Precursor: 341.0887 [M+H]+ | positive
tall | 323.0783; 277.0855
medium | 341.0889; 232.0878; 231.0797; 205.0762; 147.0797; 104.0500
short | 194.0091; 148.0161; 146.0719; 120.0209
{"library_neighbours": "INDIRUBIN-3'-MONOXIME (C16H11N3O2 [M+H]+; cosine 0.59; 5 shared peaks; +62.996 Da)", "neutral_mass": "340.0808", "formula": "C16H12N4O5", "fragments": "323.0783 C16H11N4O4+; 232.0878 C15H10N3+; 194.0091 C8H4NO5+; 146.0719 C8H8N3+", "rdbe": "13", "name": "3-[(4-methyl-1H-indazol-7-yl)carbamoyl]-5-nitrobenzoic acid", "smiles": "Cc1ccc(NC(=O)c2cc(C(=O)O)cc([N+](=O)[O-])c2)c2[nH]ncc12", "instrument": "Bruker timsTOF Pro 2", "collision_energy": "stepped 20/40/60 eV", "ccs": "185.3"}
